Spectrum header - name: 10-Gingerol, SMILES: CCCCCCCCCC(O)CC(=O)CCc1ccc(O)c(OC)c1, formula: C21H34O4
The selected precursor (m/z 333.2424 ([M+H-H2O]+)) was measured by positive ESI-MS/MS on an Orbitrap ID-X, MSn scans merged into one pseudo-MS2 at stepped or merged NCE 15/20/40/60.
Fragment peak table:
177.091[100%] = C11H13O2+,145.065[67%] = C10H9O+,137.060[39%] = C8H9O2+,117.070[79%] = C9H9+,115.054[69%] = C9H7+,94.041[18%] = C6H6O+,91.054[50%] = C7H7+,66.046[12%] = C5H6+
